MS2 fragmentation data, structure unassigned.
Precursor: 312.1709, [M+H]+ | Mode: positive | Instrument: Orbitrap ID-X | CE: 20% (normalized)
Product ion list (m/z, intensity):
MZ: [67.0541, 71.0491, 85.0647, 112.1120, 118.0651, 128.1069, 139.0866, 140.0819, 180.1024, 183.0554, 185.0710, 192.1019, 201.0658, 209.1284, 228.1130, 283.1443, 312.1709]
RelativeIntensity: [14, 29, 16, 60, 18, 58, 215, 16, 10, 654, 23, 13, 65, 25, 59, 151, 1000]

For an [M+H]+ ion, the uncharged species has mass 312.1709 - 1.0073 = 311.1636 Da.
Entry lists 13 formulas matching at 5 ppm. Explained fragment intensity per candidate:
C10H23ClFN7O -0.1 ppm, 82%
C9H23FN7O2P +0.4 ppm, 99%
C18H21N3O2 +0.8 ppm, 99%
C13H22ClN7 +3.5 ppm, 54%
Rather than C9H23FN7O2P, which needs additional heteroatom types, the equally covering C18H21N3O2 is selected (+0.8 ppm, RDBE 10).
Identify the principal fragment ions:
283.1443 C17H19N2O2+, loss of CH3N
228.1130 C13H14N3O+, loss of C5H8O
201.0658 C11H9N2O2+, loss of C7H13N
183.0554 C11H7N2O+, loss of C7H15NO
112.1120 C7H14N+, loss of C11H8N2O2
For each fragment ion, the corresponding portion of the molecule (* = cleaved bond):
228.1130 *N(CC)C(=O)c1cnc(-c2ccccc2)nc1
183.0554 *C(=O)c1cnc(-c2ccccc2)nc1
Best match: CCN(CC1CCCO1)C(=O)c1cnc(-c2ccccc2)nc1 [C18H21N3O2]
